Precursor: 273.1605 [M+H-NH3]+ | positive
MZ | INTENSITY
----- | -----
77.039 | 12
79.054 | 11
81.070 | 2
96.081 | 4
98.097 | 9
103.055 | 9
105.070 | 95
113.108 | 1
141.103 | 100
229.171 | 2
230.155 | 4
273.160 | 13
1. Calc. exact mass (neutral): 289.1790
2. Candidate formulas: C9H23N9S (+0.2 ppm), C16H23N3O2 (+2.6 ppm), C11H23F4N3O (+7.1 ppm), C11H21F2N7 (-10.0 ppm); 10 CHNOPSFCl formulas within 10 ppm
3. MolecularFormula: C16H23N3O2
4. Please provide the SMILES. Cc1cccc(CC(=O)N2CCCCC2CNC(N)=O)c1
5. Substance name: ({1-[2-(3-methylphenyl)acetyl]piperidin-2-yl}methyl)urea
6. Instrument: Bruker timsTOF Pro 2
7. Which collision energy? stepped 20/40/60 eV
8. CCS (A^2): 161.5
